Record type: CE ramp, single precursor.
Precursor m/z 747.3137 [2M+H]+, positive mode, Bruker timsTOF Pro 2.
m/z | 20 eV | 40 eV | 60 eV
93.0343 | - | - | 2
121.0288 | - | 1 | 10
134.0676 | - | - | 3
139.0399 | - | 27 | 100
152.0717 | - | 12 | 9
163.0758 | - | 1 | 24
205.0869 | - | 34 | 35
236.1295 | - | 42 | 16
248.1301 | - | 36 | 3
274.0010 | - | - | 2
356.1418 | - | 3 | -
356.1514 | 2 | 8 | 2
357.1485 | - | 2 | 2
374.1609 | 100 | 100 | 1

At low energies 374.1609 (C20H24NO6+) dominates the spectrum; 139.0399 (C7H7O3+) does so at high energies.
1. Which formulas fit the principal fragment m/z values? 374.1609 C20H24NO6+; 248.1301 C14H18NO3+; 236.1295 C13H18NO3+; 205.0869 C12H13O3+; 163.0758 C10H11O2+; 152.0717 C8H10NO2+; 139.0399 C7H7O3+
2. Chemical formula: C20H23NO6
3. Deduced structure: Cc1oc(CN(C)C(=O)CCc2ccc3c(c2)OCCCO3)cc1C(=O)O
